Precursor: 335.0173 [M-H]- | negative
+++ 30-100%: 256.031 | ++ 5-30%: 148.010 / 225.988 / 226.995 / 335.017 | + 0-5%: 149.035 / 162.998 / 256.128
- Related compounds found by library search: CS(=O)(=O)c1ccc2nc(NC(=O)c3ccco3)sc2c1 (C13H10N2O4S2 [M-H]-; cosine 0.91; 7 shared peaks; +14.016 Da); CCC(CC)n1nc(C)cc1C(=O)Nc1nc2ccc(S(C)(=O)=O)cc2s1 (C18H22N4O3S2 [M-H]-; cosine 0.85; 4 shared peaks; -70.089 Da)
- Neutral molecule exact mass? 336.0238
- Composition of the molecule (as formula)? C14H12N2O4S2
- Major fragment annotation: 256.031 C13H8N2O2S-; 226.995 C8H7N2O2S2-; 225.988 C8H6N2O2S2-; 148.010 C7H4N2S-
- List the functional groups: amide, sulfone, benzene ring, furan, thiazole
- Any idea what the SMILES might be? Cc1ccc(C(=O)Nc2nc3ccc(S(C)(=O)=O)cc3s2)o1
- Instrument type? Bruker timsTOF Pro 2
- Energy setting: 40 eV
- CCS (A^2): 180.4
